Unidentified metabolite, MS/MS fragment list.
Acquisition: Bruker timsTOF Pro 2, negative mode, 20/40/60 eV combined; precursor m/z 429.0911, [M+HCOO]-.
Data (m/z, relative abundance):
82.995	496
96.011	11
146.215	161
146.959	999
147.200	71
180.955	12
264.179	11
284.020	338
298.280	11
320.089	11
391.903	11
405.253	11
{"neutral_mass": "384.0926", "precursor_ion": "C16H21N4O6S2-", "fragments": "146.959 C4H3O2S2-, 82.995 C4H3S-", "formula": "C15H20N4O4S2", "rdbe": "8", "groups": "amide, sulfonamide, pyrrolidine, thiophene", "smiles": "CC(=O)NC(C)(C)c1noc(C2CCCN2S(=O)(=O)c2cccs2)n1"}
